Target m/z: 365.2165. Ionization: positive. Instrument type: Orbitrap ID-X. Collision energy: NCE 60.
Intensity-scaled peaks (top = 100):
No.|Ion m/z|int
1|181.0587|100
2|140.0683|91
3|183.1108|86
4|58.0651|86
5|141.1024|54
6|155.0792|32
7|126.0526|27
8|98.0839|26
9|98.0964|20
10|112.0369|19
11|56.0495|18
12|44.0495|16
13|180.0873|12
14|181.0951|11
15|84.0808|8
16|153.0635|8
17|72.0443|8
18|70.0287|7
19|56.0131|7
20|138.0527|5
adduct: [M+H]+
formula: C16H27F3N4O2
precursor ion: C16H28F3N4O2+
fragments: 183.1108 C7H14F3N2+; 181.0587 C6H8F3N2O+; 141.1024 C7H13N2O+; 140.0683 C5H9F3N+; 58.0651 C3H8N+
groups: amide; tertiary amine; urea; piperidine; trifluoromethyl
smiles: CC(=O)N1CCC(CNC(=O)N2CCCN(CC(F)(F)F)CC2)CC1
